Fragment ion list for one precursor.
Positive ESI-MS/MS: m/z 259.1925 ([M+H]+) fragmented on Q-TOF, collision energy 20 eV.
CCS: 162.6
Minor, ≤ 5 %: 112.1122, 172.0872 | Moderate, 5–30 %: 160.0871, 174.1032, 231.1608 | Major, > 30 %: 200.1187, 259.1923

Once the [M+H]+ adduct is accounted for, M = 259.1925 - 1.0073 = 258.1852 Da.
At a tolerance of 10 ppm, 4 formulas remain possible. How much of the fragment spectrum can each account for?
C12H23FN4O -1.4 ppm, 1%
C15H22N4 +3.0 ppm, 100%
C14H27ClN2 -4.1 ppm, 1%
C14H26O4 +8.2 ppm, 0%
In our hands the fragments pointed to C15H22N4: +3.0 ppm, RDBE 7.
Interpretation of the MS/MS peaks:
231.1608 C13H19N4+, loss of ethylene (C2H4)
200.1187 C12H14N3+, loss of C3H9N
174.1032 C10H12N3+, loss of C5H11N
160.0871 C9H10N3+, loss of C6H13N
Interpreted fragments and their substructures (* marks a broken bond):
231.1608 *N(C)C1CCN(c2cc(C)nc(C)c2C#N)C1
200.1187 *C1CCN(c2cc(C)nc(C)c2C#N)C1
The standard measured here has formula C15H22N4 and structure CCN(C)C1CCN(c2cc(C)nc(C)c2C#N)C1.
